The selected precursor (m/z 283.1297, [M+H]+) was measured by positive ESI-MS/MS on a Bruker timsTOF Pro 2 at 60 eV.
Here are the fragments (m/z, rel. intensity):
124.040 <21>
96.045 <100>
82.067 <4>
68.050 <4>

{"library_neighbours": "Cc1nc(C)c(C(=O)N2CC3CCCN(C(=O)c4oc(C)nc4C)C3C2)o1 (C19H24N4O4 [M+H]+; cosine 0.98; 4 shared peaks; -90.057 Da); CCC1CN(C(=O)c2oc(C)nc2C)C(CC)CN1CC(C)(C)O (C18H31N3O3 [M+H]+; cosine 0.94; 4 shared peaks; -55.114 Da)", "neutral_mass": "282.1216", "formula": "C13H18N2O5", "fragments": "124.040 C6H6NO2+; 96.045 C5H6NO+; 82.067 C5H8N+; 68.050 C4H6N+", "rdbe": "6", "smiles": "CCc1ncoc1C(=O)N1CCC(COC)(C(=O)O)C1"}
